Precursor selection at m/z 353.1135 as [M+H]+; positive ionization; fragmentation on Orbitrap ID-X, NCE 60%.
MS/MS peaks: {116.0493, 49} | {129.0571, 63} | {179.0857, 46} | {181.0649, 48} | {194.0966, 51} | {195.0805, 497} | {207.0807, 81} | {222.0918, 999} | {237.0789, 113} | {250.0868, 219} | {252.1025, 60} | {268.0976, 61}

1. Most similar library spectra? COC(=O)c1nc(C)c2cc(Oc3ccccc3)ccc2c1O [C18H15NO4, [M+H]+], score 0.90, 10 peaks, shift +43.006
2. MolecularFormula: C19H16N2O5
3. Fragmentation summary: 252.1025 C16H14NO2+, 250.0868 C16H12NO2+, 237.0789 C15H11NO2+, 222.0918 C15H12NO+, 129.0571 C9H7N+
4. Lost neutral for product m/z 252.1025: C3H3NO3
5. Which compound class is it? Carboxylic acids and derivatives / Amino acids, peptides, and analogues
6. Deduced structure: Cc1nc(C(=O)NCC(=O)O)c(O)c2ccc(Oc3ccccc3)cc12
7. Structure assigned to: Roxadustat
